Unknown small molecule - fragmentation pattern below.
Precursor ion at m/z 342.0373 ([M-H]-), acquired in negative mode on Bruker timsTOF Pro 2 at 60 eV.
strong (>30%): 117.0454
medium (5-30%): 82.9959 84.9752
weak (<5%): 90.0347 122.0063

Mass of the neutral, [M-H]- basis: 342.0373 + 1.0073 = 343.0446 Da
Taking C16H13N3O2S2 from the 111 candidates at 10 ppm (-1.0 ppm error, RDBE 12).
Reading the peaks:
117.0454 C7H5N2-, loss of C9H7NO2S2
84.9752 C3HOS-, loss of C13H11N3OS
82.9959 C4H3S-, loss of C12H9N3O2S
Cleaved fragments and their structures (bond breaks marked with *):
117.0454 *Nc1ccc(C#N)cc1
82.9959 *c1ccsc1
Solution: N-(4-cyanophenyl)-3-(thiophene-3-carbonyl)-1,3-thiazolidine-4-carboxamide (C16H13N3O2S2), SMILES N#Cc1ccc(NC(=O)C2CSCN2C(=O)c2ccsc2)cc1.
The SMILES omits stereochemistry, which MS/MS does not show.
